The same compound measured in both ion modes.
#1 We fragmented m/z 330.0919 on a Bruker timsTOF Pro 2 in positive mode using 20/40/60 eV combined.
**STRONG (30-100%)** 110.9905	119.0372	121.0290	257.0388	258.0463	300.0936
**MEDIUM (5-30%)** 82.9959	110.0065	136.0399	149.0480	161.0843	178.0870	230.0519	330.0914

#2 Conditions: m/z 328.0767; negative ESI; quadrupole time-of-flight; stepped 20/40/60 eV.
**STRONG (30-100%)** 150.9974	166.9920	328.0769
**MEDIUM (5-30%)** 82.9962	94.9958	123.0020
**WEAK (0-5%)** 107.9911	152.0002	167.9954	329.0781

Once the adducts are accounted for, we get 329.0846 from 330.0919 as [M+H]+, 329.0840 from 328.0767 as [M-H]-.
Q: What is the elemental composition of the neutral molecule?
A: C16H15N3O3S
Q: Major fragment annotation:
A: from the [M+H]+ precursor, 110.9905 C5H3OS+, 110.0065 C5H4NS+, 82.9959 C4H3S+
Q: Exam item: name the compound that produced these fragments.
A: N-{4-[4-(propan-2-yloxy)phenyl]-1,2,5-oxadiazol-3-yl}thiophene-2-carboxamide
Q: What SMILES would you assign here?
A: CC(C)Oc1ccc(-c2nonc2NC(=O)c2cccs2)cc1
